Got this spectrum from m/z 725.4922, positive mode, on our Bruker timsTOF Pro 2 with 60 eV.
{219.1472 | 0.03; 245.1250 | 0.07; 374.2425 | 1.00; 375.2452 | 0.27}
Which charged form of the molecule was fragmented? [2M+Na]+. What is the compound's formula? C19H33N3O3. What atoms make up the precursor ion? C38H66N6NaO6+. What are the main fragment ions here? 374.2425 C19H33N3NaO3+. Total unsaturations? 5. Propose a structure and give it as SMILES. CC(C)OC1(C)CC1NC(=O)NC1CCC(C(=O)N2CCCCC2)C1.
